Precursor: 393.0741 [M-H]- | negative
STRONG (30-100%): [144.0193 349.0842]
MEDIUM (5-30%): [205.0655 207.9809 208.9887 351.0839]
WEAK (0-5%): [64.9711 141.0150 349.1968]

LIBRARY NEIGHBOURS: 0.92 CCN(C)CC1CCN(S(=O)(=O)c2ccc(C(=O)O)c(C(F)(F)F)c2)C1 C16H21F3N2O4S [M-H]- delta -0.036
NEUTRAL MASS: 394.0810
CANDIDATE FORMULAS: C15H17F3N2O5S (+0.9 ppm), C14H22ClF3O5S (-3.8 ppm), C11H24FN2O6PS2 (+4.1 ppm), C18H11F5N4O (-10.0 ppm); 213 CHNOPSFCl formulas within 10 ppm
FORMULA: C15H17F3N2O5S
FRAGMENTS: 349.0842 C14H16F3N2O3S-; 207.9809 C7H3F3O2S-; 144.0193 C7H3F3-
NEUTRAL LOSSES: CO2 (carbon dioxide) to 349.0842
SMILES: CC(C)N1CCN(S(=O)(=O)c2ccc(C(=O)O)c(C(F)(F)F)c2)CC1=O
INSTRUMENT: Bruker timsTOF Pro 2
COLLISION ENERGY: 20/40/60 eV combined
CCS: 180.2
